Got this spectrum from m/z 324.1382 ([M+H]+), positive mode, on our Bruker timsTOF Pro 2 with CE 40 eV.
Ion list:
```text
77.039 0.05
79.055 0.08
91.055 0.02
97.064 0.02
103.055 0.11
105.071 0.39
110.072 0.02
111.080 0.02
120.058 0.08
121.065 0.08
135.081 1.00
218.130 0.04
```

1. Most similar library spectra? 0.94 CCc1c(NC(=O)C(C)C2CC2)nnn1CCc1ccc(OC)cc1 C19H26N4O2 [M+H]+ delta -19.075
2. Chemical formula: C15H21N3O3S
3. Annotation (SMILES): CCCn1c(C)nnc1S(=O)(=O)CCc1ccc(OC)cc1
4. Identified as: 3-[2-(4-methoxyphenyl)ethanesulfonyl]-5-methyl-4-propyl-4H-1,2,4-triazole
